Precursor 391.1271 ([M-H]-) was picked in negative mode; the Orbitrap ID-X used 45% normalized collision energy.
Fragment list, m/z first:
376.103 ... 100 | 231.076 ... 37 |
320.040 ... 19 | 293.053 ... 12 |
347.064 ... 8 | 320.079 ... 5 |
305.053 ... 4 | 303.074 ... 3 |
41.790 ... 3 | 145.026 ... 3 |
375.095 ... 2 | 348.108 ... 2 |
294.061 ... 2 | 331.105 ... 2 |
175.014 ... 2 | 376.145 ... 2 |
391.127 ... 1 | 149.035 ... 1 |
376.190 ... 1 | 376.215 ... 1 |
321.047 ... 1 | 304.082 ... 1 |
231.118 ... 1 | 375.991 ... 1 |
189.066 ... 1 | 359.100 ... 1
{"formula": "C20H19F3N2O3", "smiles": "COc1ccc(NC(=O)c2cccc(C(F)(F)F)c2)cc1N1CCCCC1=O"}
